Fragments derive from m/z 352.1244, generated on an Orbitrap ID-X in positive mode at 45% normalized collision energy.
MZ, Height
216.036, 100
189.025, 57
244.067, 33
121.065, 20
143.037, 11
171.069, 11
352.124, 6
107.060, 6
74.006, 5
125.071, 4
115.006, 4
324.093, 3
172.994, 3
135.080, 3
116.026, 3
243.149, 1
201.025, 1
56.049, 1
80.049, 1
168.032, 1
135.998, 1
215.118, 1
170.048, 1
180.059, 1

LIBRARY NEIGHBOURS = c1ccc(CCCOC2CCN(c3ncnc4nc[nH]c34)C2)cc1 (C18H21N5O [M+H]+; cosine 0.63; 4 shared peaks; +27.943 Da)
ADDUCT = [M+H]+
FORMULA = C17H22ClN3OS
DIAGNOSTIC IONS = 121.065 = methoxybenzyl
SMILES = CCN(CC)c1nc(SC)nc(Cl)c1Cc1ccc(OC)cc1
